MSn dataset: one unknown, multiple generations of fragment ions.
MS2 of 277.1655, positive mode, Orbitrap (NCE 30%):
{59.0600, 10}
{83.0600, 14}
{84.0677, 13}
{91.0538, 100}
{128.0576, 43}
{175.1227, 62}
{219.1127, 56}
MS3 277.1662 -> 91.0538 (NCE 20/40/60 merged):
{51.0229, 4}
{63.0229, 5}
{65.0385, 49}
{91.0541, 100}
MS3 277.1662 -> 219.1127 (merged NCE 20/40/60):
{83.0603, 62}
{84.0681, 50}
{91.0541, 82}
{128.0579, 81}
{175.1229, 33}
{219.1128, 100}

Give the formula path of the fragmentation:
C14H21N4O2+ -(C7H14N4O2)-> C7H7+
C14H21N4O2+ -(C2H6N2)-> C12H15N2O2+
1. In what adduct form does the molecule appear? [M+NH4]+
2. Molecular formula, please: C14H17N3O2
3. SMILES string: N#CCC1CNCCN1C(=O)OCc1ccccc1
